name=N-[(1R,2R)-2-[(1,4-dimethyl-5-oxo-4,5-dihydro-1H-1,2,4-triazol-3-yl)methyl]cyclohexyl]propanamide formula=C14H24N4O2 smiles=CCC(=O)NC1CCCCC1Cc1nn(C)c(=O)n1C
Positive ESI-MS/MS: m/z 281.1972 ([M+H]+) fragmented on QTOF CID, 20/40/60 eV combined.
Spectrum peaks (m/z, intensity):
| m/z | rel. int. | ion |
|---|---|---|
| 81.070 | 4 | C6H9+ |
| 126.067 | 49 | C5H8N3O+ |
| 128.082 | 3 | C5H10N3O+ |
| 208.145 | 100 | C11H18N3O+ |
| 225.172 | 14 | C11H21N4O+ |
| 281.197 | 44 | C14H25N4O2+ |
CCS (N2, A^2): 167.9
